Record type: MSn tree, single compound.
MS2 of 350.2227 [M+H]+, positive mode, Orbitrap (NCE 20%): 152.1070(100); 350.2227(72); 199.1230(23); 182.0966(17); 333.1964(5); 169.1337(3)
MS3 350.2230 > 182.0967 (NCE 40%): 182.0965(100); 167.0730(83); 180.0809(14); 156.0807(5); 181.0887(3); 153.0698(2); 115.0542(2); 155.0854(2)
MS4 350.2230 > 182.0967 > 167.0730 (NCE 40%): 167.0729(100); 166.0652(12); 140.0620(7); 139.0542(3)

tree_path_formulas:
C22H28N3O+ -(C9H16N2O)-> C13H12N+ -(CH3)-> C12H9N+
{"formula": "C22H27N3O", "smiles": "CC(NC(=O)CC1CC2CCC(C1)N2)c1ccc(-c2ccncc2)cc1"}
